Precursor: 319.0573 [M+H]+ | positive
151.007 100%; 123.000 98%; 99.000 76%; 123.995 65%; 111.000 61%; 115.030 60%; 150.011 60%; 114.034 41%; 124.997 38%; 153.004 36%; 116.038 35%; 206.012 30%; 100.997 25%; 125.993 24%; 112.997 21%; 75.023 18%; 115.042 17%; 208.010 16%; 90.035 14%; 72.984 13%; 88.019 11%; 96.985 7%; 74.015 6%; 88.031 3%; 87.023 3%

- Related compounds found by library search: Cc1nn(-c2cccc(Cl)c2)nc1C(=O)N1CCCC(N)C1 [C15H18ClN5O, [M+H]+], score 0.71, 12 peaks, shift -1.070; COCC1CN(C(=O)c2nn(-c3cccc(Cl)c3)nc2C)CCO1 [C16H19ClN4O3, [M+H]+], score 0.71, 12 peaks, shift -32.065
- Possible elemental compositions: C12H10ClF3N4O (+1.6 ppm), C13H5F3N6O (+7.3 ppm), C9H10F4N2O6 (+7.9 ppm), C12H16Cl2N4S (+8.6 ppm); 87 CHNOPSFCl formulas within 10 ppm
- Provide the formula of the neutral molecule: C12H10ClF3N4O
- How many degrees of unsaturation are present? 8
- Functional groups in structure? amide, benzene ring, trifluoromethyl, aryl chloride
- Enter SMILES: CN(CC(F)(F)F)C(=O)c1cnn(-c2cccc(Cl)c2)n1
- Which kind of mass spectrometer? Bruker timsTOF Pro 2
- CE: 60 eV
- Collision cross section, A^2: 165.9
